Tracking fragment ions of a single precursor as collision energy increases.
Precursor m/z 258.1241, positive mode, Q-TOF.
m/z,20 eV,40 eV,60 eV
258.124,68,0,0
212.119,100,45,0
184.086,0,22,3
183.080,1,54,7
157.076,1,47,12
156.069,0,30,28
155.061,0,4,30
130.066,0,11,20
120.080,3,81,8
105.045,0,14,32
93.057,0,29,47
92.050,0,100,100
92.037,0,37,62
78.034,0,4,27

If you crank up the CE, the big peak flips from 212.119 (C13H14N3+) to 92.050 (C6H6N+).
ADDUCT	[M+H]+
FRAGMENTS	212.119 C13H14N3+; 120.080 C8H10N+; 105.045 C6H5N2+; 93.057 C6H7N+; 92.050 C6H6N+; 92.037 C5H4N2+; 78.034 C5H4N+
FORMULA	C14H15N3O2
SMILES	CCN(Cc1ccccn1)c1cccc(C(=O)O)n1
